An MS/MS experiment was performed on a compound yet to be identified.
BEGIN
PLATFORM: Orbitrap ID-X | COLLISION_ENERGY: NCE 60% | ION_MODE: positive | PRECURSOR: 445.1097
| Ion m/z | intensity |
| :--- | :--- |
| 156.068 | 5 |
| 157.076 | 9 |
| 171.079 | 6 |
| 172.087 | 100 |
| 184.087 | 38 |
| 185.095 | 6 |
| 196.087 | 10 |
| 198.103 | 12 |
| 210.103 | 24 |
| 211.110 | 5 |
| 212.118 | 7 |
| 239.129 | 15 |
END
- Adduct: [M+H]+
- Elemental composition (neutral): C21H21ClN4O3S
- Anyone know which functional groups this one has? methoxy; aniline nitrogen; sulfonamide; benzene ring; piperazine; aryl chloride
- Assigned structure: COc1ccc(Cl)cc1S(=O)(=O)N1CCN(c2ccc(-c3ccccc3)nn2)CC1
